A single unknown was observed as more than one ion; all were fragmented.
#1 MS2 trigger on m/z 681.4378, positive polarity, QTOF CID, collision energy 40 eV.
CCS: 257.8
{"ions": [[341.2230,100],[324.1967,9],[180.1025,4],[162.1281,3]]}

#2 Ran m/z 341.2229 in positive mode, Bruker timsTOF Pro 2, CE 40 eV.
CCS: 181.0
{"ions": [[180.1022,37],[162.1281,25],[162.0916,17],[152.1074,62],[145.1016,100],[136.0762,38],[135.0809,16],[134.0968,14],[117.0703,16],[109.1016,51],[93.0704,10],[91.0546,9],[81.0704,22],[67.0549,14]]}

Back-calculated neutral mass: 340.2153 from 681.4378 as [2M+H]+; 340.2156 from 341.2229 as [M+H]+.
Q: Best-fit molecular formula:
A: C21H28N2O2
Q: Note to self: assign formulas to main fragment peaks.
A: from the [M+H]+ precursor, 180.1022 C10H14NO2+; 152.1074 C9H14NO+; 145.1016 C11H13+; 136.0762 C8H10NO+; 109.1016 C8H13+
Q: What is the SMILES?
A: O=C1CC(C(=O)NCC2CCc3ccccc3C2)C2CCCCC2N1
Q: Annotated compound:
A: 2-oxo-N-[(1,2,3,4-tetrahydronaphthalen-2-yl)methyl]-decahydroquinoline-4-carboxamide
